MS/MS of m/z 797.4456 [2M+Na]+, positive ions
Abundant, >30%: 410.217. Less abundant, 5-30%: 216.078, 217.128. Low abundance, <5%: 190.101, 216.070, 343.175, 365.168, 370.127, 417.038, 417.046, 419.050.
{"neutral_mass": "387.2270", "formula": "C20H29N5O3", "smiles": "COc1cccc(C(CNC(=O)Nc2cnn(CC3CCCO3)c2)N(C)C)c1", "name": "1-[2-(dimethylamino)-2-(3-methoxyphenyl)ethyl]-3-{1-[(oxolan-2-yl)methyl]-1H-pyrazol-4-yl}urea", "instrument": "Bruker timsTOF Pro 2", "collision_energy": "stepped 20/40/60 eV", "ccs": "274.4"}
